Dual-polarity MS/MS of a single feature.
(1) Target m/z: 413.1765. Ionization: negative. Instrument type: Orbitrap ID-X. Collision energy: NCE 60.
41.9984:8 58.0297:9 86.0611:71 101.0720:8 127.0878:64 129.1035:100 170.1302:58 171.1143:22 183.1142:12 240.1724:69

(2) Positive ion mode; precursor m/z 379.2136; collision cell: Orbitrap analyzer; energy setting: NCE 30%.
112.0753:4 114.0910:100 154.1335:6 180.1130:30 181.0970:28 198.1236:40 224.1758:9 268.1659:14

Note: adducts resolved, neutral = 378.2071 from 413.1765 as [M+Cl]-; 378.2063 from 379.2136 as [M+H]+.
{"formula": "C19H27FN4O3", "fragments": "from the [M+Cl]- precursor, 171.1143 C8H15N2O2-, 170.1302 C8H16N3O-, 129.1035 C6H13N2O-, 127.0878 C6H11N2O-, 86.0611 C4H8NO-", "smiles": "CC(C)C(=O)NCCNC(=O)C1CCCN(C(=O)Nc2ccccc2F)C1"}
